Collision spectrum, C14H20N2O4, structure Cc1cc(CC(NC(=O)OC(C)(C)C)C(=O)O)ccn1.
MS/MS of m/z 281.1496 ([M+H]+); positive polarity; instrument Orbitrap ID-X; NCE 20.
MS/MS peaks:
strong (>30%): 225.0871
medium (5-30%): 164.0707 281.1500 181.0973
